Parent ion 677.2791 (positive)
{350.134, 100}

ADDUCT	[2M+Na]+
FORMULA	C17H20F3NO2
INSTRUMENT	Bruker timsTOF Pro 2
COLLISION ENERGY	20 eV
CCS	252.4
